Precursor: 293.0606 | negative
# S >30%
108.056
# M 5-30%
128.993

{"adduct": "[M-H]-", "candidate_formulas": "C13H12ClFN4O (-1.7 ppm), C5H14Cl2F2N8 (-2.6 ppm), C14H7FN6O (+4.6 ppm); 58 CHNOPSFCl formulas within 10 ppm", "formula": "C13H12ClFN4O", "groups": "amide; benzene ring; pyrrolidine; aryl fluoride; aryl chloride", "smiles": "C1CN(C(=O)c2cc(Cl)ccc2F)CC1c1nnc[nH]1", "instrument": "Bruker timsTOF Pro 2", "collision_energy": "40 eV", "ccs": "175.3"}
